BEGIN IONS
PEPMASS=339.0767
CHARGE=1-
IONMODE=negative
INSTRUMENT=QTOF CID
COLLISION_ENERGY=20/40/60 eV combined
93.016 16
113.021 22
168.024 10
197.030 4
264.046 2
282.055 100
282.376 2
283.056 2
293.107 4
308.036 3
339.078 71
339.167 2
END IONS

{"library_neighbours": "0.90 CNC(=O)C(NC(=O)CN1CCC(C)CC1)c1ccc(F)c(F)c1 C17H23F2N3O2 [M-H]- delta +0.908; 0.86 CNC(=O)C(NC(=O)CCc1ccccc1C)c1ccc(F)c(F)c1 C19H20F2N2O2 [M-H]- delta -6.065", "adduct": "[M-H]-", "candidate_formulas": "C13H16N4O5S (-0.5 ppm), C14H22Cl2O5 (-1.3 ppm), C16H12F4N2O2 (+1.4 ppm), C8H16F4N4O4S (+3.3 ppm); 99 CHNOPSFCl formulas within 10 ppm", "formula": "C16H12F4N2O2", "smiles": "CNC(=O)C(NC(=O)c1cc(F)cc(F)c1)c1ccc(F)c(F)c1", "name": "2-(3,4-difluorophenyl)-2-[(3,5-difluorophenyl)formamido]-N-methylacetamide"}
